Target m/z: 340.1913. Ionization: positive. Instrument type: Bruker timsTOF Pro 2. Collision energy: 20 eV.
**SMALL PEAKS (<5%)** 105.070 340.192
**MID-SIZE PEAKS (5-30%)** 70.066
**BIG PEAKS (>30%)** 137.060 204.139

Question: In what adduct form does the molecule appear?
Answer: [M+H]+
Question: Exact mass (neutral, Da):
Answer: 339.1834
Question: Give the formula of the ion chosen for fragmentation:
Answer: C21H26NO3+
Question: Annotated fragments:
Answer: 204.139 C13H18NO+; 137.060 C8H9O2+; 70.066 C4H8N+
Question: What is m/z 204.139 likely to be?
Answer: C13H18NO+
Question: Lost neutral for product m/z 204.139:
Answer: C8H8O2
Question: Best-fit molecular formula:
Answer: C21H25NO3
Question: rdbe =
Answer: 10
Question: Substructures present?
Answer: amide, phenol, methoxy, benzene ring
Question: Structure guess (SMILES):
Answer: C(c1ccc(O)c(OC)c1)N(C(=O)CC(C)c1ccccc1)C1CC1
